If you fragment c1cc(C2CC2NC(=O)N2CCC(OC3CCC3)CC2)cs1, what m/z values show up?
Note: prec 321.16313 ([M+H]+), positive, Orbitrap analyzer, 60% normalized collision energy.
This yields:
{"mz": [123.02586, 110.09602, 97.01026, 84.08038, 82.06475, 79.05386, 67.05385, 56.04921, 55.05396, 53.03834, 44.97916, 42.03366],
 "intensity": [29, 7, 4, 58, 3, 6, 7, 17, 100, 4, 3, 2],
 "annotation": ["C7H7S+", "C7H12N+", "C5H5S+", "C5H10N+", "C5H8N+", "C6H7+", "C5H7+", "C3H6N+", "C4H7+", "C4H5+", "", "C2H4N+"]}
